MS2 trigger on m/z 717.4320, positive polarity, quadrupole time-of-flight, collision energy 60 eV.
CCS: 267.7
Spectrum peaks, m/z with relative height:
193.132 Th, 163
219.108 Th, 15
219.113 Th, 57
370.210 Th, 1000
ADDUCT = [2M+Na]+
FORMULA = C19H29N3O3
PRECURSOR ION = C38H58N6NaO6+
FRAGMENTS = 370.210 C19H29N3NaO3+, 219.113 C12H15N2O2+, 193.132 C9H18N2NaO+
SMILES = COc1ccccc1CCNC(=O)NC(C)C(=O)N1CCCCC1C
